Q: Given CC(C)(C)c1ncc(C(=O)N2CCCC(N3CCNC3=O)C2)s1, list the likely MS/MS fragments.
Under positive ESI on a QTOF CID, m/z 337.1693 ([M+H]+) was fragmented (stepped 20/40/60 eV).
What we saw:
strong (>30%): 168.0489 337.1699
medium (5-30%): 83.9910 140.0539 196.1092 251.1222
weak (<5%): 99.0561 152.1194 153.1035
